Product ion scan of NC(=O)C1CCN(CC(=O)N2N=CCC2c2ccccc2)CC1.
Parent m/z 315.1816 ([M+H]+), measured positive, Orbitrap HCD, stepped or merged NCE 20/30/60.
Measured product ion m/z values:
**30-100%** 96.080 [C6H10N+], 141.102 [C7H13N2O+], 298.155 [C17H20N3O2+], 315.181 [C17H23N4O2+]
**5-30%** 98.060 [C5H8NO+], 112.075 [C6H10NO+], 124.075 [C7H10NO+], 159.091 [C10H11N2+]
**0-5%** 69.070 [C5H9+], 84.080 [C5H10N+], 91.054 [C7H7+], 95.073 [C6H9N+], 270.160 [C16H20N3O+]
